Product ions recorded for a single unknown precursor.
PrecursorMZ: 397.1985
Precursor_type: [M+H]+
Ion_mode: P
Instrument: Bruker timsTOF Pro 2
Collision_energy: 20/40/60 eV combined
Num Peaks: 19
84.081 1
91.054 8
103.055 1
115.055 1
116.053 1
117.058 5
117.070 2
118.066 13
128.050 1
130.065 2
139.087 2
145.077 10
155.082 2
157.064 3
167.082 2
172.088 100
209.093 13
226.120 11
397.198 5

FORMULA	C20H24N6O3
SMILES	CC(NC(=O)CCN1C(=O)NC2(CCCC2)C1=O)c1ccc(-n2cncn2)cc1
NAME	3-{2,4-dioxo-1,3-diazaspiro[4.4]nonan-3-yl}-N-{1-[4-(1H-1,2,4-triazol-1-yl)phenyl]ethyl}propanamide
